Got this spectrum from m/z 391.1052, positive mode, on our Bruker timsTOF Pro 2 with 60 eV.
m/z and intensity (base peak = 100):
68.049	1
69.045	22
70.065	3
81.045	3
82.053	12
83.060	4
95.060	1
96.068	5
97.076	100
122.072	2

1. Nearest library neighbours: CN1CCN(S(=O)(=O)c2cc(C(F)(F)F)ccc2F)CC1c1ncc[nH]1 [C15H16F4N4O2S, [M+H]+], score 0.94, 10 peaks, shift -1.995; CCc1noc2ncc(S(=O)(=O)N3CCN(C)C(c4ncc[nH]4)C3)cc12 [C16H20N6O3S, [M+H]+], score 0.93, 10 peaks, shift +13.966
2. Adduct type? [M+H]+
3. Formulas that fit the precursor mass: C9H16F6N4O6 (+1.3 ppm), C15H17F3N4O3S (+1.5 ppm), C11H21Cl2FN6O4 (-1.6 ppm), C21H15FN4OS (+7.3 ppm), C14H25ClF2N2O2S2 (-8.9 ppm); 176 CHNOPSFCl formulas within 10 ppm
4. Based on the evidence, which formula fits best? C15H17F3N4O3S
5. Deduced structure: CN1CCN(S(=O)(=O)c2ccccc2OC(F)(F)F)CC1c1ncc[nH]1
6. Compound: 2-(1H-imidazol-2-yl)-1-methyl-4-[2-(trifluoromethoxy)benzenesulfonyl]piperazine
